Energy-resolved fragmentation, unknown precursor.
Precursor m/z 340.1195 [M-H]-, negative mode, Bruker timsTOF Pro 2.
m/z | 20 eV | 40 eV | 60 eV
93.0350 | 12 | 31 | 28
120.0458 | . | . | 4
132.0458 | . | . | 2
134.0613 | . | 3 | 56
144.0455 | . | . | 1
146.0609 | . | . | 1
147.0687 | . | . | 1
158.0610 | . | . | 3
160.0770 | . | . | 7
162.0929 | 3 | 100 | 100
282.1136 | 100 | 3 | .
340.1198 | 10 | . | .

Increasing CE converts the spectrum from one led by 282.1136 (C17H16NO3-) to one led by 162.0929 (C10H12NO-).
1. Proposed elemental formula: C19H19NO5
2. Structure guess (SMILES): CC1CCN(C(=O)c2ccc(OCC(=O)O)cc2)c2c(O)cccc21
3. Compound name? 2-[4-(8-hydroxy-4-methyl-1,2,3,4-tetrahydroquinoline-1-carbonyl)phenoxy]acetic acid
